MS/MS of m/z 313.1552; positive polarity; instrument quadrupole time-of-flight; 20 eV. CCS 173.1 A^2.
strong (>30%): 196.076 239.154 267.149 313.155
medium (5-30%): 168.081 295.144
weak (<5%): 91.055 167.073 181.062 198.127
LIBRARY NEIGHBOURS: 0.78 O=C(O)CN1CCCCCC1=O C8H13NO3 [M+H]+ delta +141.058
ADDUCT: [M+H]+
NEUTRAL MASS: 312.1474
FORMULA: C18H20N2O3
FRAGMENTS: 295.144 C18H19N2O2+, 267.149 C17H19N2O+, 239.154 C16H19N2+
GROUPS: carboxylic acid, amide, benzene ring, pyridine
SMILES: CCC(Cc1ccccc1)N(C)C(=O)c1ccnc(C(=O)O)c1
